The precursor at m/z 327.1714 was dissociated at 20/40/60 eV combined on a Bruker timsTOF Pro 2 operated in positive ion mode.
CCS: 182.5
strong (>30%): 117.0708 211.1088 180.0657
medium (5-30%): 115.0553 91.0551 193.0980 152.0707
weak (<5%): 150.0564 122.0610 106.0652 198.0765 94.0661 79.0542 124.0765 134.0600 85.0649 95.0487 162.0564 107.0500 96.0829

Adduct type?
[M+H]+
Neutral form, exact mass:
326.1630
Formula, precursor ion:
C19H23N2O3+
Main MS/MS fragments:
211.1088 C10H15N2O3+, 180.0657 C9H10NO3+, 117.0708 C9H9+, 115.0553 C9H7+, 91.0551 C7H7+
Seeing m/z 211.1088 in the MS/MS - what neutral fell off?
C9H8
Diagnostic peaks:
91.0551 = benzyl/tropylium
Suggest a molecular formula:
C19H22N2O3
2D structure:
n1c(C(=O)N(C)C2CCc3ccccc32)coc1C1CCOCC1
